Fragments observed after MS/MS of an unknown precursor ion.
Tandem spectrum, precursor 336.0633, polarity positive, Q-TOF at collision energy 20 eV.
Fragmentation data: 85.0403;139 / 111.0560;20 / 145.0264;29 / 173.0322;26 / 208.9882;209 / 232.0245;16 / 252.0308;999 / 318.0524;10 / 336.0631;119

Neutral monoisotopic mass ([M+H]+): 336.0633 - 1.0073 = 335.0560 Da
formula_candidates=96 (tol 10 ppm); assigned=C12H12F3N3O3S; error=+2.6 ppm; rdbe=7
Explained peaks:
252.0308 C9H9F3NO2S+, loss of C3H4N2O
208.9882 C7H4F3O2S+, loss of C5H9N3O
85.0403 C3H5N2O+, loss of C9H8F3NO2S
Fragment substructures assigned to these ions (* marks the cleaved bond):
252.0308 *C(C)NS(=O)(=O)c1cccc(C(F)(F)F)c1
208.9882 *S(=O)(=O)c1cccc(C(F)(F)F)c1
85.0403 *c1nc(C)no1
Identified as Cc1noc(C(C)NS(=O)(=O)c2cccc(C(F)(F)F)c2)n1 (molecular formula C12H12F3N3O3S).
Exact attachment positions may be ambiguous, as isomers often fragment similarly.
